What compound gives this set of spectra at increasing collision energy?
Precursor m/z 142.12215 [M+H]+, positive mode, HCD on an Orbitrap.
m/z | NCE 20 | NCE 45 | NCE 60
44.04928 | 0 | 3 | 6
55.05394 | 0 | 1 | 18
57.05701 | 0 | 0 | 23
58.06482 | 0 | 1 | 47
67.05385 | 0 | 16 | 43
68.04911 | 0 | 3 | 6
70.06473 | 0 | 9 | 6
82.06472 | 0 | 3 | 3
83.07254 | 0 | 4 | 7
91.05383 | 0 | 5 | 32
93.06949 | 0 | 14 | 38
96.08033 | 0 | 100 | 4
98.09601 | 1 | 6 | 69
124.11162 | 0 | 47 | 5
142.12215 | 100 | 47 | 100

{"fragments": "124.11162 C8H14N+, 98.09601 C6H12N+, 96.08033 C6H10N+, 93.06949 C7H9+, 91.05383 C7H7+, 67.05385 C5H7+, 58.06482 C3H8N+, 57.05701 C3H7N+", "formula": "C8H15NO", "class": "Alkaloids and derivatives > Tropane alkaloids", "smiles": "CN1C2CCC1CC(O)C2", "name": "Tropine"}
